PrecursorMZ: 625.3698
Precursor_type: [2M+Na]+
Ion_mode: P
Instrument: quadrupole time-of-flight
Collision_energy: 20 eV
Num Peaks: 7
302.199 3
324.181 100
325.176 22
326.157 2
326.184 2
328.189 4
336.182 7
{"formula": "C16H23N5O"}
